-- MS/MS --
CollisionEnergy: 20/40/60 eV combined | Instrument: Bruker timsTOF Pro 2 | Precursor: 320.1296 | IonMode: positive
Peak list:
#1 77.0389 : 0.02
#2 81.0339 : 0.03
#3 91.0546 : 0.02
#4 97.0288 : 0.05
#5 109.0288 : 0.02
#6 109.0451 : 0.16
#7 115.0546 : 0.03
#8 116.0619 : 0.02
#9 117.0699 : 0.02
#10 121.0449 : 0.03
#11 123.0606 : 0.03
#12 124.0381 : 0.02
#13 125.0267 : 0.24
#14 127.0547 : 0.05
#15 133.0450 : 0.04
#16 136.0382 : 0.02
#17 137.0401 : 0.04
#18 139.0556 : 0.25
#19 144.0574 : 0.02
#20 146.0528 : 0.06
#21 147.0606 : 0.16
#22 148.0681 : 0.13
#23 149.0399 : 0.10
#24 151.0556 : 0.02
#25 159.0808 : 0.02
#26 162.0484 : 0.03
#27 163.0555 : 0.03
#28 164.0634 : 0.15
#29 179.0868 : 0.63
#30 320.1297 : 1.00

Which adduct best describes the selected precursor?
[M+H]+
From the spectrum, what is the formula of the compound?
C17H18FNO4
Proposed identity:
3-{[2-(3-fluoro-4-methoxyphenyl)pyrrolidin-1-yl]methyl}furan-2-carboxylic acid
Structure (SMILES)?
COc1ccc(C2CCCN2Cc2ccoc2C(=O)O)cc1F
